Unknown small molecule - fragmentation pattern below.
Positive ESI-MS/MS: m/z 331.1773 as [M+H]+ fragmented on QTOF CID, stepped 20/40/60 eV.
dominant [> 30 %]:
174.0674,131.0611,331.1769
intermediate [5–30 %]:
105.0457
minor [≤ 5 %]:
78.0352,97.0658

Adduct [M+H]+ -> M = 331.1773 - 1.0073 = 330.1700 Da
Accurate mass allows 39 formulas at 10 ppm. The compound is C17H22N4O3 (+2.5 ppm, 9 rings plus double bonds).
Top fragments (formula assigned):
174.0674 C9H8N3O+, loss of C8H15NO2
131.0611 C8H7N2+, loss of C9H16N2O3
105.0457 C6H5N2+, loss of C11H18N2O3
Compound: O=C(NCc1cn2ccccc2n1)N1CCOC2(CCCOC2)C1; Formula: C17H22N4O3
